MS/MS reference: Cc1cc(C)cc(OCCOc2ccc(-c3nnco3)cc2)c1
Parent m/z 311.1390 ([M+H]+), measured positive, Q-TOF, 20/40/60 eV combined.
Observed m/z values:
[77.0389,14](C6H5+) [79.0546,13](C6H7+) [91.0550,16](C7H7+) [93.0341,11](C6H5O+) [103.0551,9](C8H7+) [105.0706,32](C8H9+) [116.0626,5](C9H8+) [119.0498,6](C8H7O+) [121.0293,64] [121.1019,14](C9H13+) [123.0812,8](C8H11O+) [134.0608,16] [147.0447,11](C9H7O2+) [149.0969,32](C10H13O+) [161.0718,6](C9H9N2O+) [162.0428,7](C8H6N2O2+) [163.0508,27](C8H7N2O2+) [189.0663,15](C10H9N2O2+) [269.1175,6] [311.1393,100](C18H19N2O3+)
CCS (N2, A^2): 180.3
